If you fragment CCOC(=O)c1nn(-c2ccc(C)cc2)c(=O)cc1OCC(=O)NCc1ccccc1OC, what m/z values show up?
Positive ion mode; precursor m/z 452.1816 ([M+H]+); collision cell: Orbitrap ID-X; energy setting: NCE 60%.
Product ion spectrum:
s (>30%): 121.0645,109.0645,91.0540
m (5-30%): 247.0713,219.0765,201.0658,119.0601,93.0696
